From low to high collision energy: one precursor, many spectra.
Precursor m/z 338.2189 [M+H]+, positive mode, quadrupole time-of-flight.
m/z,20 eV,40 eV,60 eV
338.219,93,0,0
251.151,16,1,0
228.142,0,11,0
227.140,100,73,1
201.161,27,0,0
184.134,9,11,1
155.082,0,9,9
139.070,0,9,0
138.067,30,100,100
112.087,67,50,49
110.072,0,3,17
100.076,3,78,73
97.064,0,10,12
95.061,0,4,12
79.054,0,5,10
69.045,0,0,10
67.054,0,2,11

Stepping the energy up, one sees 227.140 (C11H19N2O3+) lose its lead to 138.067 (C6H8N3O+).
Q: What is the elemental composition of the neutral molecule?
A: C16H27N5O3
Q: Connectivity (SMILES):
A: Cc1cc(NC(=O)NCC(C2CCOC2)N2CCOCC2)n(C)n1
